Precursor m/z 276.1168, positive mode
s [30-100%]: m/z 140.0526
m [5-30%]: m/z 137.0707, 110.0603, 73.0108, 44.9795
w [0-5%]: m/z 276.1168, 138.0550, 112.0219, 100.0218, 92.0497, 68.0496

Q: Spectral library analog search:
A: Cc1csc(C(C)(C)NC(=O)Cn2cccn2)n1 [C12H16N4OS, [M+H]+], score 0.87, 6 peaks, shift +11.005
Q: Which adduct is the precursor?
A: [M+H]+
Q: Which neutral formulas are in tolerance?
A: C14H17N3OS (+1.1 ppm), C13H19ClFNO2 (+2.5 ppm), C12H22NO2PS (-5.0 ppm); 11 CHNOPSFCl formulas within 5 ppm
Q: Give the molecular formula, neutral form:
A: C14H17N3OS
Q: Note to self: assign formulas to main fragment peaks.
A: 140.0526 C7H10NS+; 137.0707 C7H9N2O+; 100.0218 C4H6NS+
Q: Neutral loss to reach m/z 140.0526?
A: C7H8N2O
Q: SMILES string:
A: Cc1cccc(C(=O)NC(C)(C)c2nc(C)cs2)n1
Q: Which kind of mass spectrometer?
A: Orbitrap ID-X
Q: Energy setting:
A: NCE 15/20/30/60 merged
